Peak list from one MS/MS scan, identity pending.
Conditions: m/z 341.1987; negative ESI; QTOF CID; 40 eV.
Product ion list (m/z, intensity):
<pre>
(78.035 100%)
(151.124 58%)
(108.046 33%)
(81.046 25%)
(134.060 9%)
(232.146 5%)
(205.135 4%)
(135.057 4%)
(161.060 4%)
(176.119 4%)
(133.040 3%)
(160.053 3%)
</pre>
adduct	[M-H]-
formula	C19H26N4O2
smiles	CCC(CC)n1ncc(C(=O)NC2CCOC2c2ccncc2)c1C
